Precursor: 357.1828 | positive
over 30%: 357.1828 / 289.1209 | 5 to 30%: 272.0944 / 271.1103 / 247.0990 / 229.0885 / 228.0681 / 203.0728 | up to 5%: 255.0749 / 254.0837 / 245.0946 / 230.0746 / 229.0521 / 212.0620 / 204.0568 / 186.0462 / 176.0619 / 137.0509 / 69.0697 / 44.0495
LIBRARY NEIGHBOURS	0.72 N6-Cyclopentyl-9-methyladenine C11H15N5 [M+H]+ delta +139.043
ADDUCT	[M+H]+
FORMULA	C18H21FN6O
GROUPS	alcohol, benzene ring, pyrazole, pyrimidine, aryl fluoride
SMILES	OCCNc1nc(NC2CCCC2)nc2c1cnn2-c1ccc(F)cc1
INSTRUMENT	Orbitrap ID-X, MSn scans merged into one pseudo-MS2
COLLISION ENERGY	merged NCE 20/40/45/60
